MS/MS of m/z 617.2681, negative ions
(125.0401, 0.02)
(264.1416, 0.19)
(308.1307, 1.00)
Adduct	[2M-H]-
Formula	C16H20FNO4
Fragments	308.1307 C16H19FNO4-
Rdbe	7
Smiles	COc1ccc(C(=O)N2CCCCC2CCC(=O)O)cc1F
Instrument	Bruker timsTOF Pro 2
Collision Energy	40 eV
Ccs	237.8
